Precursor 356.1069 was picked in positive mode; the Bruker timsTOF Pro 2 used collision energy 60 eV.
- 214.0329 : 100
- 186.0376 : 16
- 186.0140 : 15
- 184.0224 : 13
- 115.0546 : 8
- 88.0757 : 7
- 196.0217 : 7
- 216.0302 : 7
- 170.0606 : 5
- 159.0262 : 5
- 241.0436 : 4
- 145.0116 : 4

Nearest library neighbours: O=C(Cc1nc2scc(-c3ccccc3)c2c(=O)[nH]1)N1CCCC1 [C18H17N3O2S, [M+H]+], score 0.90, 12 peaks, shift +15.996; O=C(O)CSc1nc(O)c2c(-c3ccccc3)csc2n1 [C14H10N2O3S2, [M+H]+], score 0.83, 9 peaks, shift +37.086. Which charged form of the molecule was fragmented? [M+H]+. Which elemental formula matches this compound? C18H17N3O3S. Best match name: 2-[2-(morpholin-4-yl)-2-oxoethyl]-5-phenyl-3H,4H-thieno[2,3-d]pyrimidin-4-one. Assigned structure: O=C(Cc1nc2scc(-c3ccccc3)c2c(=O)[nH]1)N1CCOCC1.
